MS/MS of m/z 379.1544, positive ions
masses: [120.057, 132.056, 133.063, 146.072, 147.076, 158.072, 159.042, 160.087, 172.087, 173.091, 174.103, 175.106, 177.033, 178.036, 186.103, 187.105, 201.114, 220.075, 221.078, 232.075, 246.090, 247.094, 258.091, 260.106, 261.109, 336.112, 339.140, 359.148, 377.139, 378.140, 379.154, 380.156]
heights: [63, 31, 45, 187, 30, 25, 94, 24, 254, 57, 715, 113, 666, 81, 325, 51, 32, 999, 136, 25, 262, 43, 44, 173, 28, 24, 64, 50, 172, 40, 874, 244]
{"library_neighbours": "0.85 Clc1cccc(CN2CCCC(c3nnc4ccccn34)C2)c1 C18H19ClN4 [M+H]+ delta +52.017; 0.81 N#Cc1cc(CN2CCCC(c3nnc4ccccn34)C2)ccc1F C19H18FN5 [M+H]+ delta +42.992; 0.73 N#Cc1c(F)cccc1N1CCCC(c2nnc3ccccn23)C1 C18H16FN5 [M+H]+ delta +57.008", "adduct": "[M+H]+", "formula": "C19H18F4N4", "fragments": "260.106 C13H14F4N+, 246.090 C12H12F4N+, 220.075 C10H10F4N+, 186.103 C11H12N3+, 177.033 C8H5F4+, 174.103 C10H12N3+, 172.087 C10H10N3+, 146.072 C8H8N3+", "rdbe": "11", "smiles": "Fc1cc(CN2CCCC(c3nnc4ccccn34)C2)cc(C(F)(F)F)c1", "instrument": "Bruker timsTOF Pro 2", "collision_energy": "40 eV", "ccs": "184.3"}
